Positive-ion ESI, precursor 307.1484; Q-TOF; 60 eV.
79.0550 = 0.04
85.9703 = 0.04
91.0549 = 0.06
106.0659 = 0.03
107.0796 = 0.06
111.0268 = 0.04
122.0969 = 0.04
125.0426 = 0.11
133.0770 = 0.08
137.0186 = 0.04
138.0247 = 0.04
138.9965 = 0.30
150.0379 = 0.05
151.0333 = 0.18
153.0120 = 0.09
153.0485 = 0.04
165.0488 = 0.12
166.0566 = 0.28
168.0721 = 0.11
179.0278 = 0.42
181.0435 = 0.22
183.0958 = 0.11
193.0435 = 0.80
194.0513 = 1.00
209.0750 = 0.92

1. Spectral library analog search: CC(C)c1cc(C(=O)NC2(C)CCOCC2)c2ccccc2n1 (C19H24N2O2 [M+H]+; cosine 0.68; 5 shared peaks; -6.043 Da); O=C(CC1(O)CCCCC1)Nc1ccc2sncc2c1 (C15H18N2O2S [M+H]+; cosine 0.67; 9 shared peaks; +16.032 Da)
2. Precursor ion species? [M+H]+
3. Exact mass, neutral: 306.1402
4. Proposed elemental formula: C16H22N2O2S
5. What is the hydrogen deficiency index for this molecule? 7
6. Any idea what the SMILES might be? C=CC1OCCC1C(=O)Nc1nc2c(s1)CCCC2(C)C
